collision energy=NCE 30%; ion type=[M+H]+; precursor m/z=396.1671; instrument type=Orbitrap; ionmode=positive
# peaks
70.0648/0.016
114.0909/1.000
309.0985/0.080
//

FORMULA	C20H21N5O4
FRAGMENTS	309.0985 C16H13N4O3+; 114.0909 C6H12NO+
NEUTRAL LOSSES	C4H9NO (morpholine) to 309.0985
CLASS	Benzimidazoles
NAME	IRAK-1-4 Inhibitor I
SMILES	O=C(Nc1nc2ccccc2n1CCN1CCOCC1)c1cccc([N+](=O)[O-])c1
